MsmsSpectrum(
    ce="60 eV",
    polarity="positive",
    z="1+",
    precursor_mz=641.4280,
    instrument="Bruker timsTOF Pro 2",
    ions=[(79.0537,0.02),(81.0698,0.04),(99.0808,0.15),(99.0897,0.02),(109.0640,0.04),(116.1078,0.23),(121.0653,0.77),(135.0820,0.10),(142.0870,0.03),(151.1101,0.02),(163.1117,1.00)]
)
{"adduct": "[2M+H]+", "neutral_mass": "320.2100", "formula": "C18H28N2O3", "groups": "urea, benzene ring", "smiles": "O1CCCC(NC(=O)NCc2ccc(OCCC)cc2C)CC1"}
